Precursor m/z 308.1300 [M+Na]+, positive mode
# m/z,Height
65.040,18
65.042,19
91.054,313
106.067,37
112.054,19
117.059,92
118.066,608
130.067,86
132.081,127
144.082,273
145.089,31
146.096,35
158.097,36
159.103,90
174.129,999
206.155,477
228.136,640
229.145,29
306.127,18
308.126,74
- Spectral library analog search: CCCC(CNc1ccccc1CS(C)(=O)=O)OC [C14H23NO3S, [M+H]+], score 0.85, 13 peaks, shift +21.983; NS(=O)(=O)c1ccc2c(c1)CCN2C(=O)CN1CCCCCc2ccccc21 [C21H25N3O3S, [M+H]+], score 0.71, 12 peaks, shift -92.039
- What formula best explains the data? C14H23NO3S
- Assigned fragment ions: 228.136 C13H19NNaO+, 206.155 C13H20NO+, 174.129 C12H16N+, 146.096 C10H12N+, 132.081 C9H10N+, 118.066 C8H8N+, 117.059 C8H7N+, 91.054 C7H7+
- Tentative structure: CCC(C)(CNc1ccccc1CS(C)(=O)=O)OC
- Instrument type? Bruker timsTOF Pro 2
- Collision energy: 20/40/60 eV combined
- CCS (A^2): 168.4
